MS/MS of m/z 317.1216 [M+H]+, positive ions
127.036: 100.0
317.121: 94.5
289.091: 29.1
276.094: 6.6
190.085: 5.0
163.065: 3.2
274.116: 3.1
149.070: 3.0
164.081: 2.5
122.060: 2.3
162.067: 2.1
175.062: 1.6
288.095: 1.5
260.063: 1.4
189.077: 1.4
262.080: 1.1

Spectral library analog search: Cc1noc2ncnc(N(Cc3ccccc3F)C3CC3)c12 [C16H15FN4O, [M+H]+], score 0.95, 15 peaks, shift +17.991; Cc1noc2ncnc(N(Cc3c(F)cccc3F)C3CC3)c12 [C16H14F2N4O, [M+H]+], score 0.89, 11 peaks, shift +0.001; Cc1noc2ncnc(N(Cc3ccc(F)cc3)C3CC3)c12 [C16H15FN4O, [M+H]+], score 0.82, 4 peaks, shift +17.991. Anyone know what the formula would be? C16H14F2N4O. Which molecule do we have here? N-cyclopropyl-N-[(2,4-difluorophenyl)methyl]-3-methyl-[1,2]oxazolo[5,4-d]pyrimidin-4-amine. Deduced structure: Cc1noc2ncnc(N(Cc3ccc(F)cc3F)C3CC3)c12. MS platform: Bruker timsTOF Pro 2. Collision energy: 20 eV. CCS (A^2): 167.1.
